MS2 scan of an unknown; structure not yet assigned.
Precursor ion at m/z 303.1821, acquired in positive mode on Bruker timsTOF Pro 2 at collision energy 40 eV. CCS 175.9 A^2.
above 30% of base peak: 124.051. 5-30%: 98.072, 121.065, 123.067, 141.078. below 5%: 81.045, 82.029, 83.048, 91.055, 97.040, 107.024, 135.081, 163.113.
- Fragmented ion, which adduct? [M+H]+
- What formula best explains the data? C16H22N4O2
- In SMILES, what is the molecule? COc1cccc(CC(C)(C)NC(=O)c2cnn(C)c2N)c1
